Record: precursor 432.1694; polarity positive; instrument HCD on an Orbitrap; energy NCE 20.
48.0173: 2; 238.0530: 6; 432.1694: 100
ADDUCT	[M+H]+
NEUTRAL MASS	431.1627
FORMULA	C20H25N5O4S
FRAGMENTS	238.0530 C11H12NO3S+
GROUPS	amide, methoxy, sulfonamide, benzene ring, piperazine, pyrrolidine
SMILES	COc1ccc(N2CCN(C(=O)c3ccc(S(=O)(=O)N4CCCC4)cc3)CC2)nn1
